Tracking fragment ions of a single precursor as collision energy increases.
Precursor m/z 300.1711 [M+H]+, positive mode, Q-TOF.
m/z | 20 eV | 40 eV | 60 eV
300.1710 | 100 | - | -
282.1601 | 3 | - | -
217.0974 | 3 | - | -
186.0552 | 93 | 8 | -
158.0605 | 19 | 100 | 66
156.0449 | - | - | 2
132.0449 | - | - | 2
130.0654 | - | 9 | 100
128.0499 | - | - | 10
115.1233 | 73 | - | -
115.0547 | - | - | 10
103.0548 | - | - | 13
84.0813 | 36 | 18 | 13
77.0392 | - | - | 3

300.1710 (C17H22N3O2+) is most intense at low collision energy but is overtaken by 130.0654 (C9H8N+) at high collision energy.
From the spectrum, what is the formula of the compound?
C17H21N3O2
Structure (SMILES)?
CNC1CCCN(C(=O)Cc2cc3ccccc3[nH]c2=O)C1
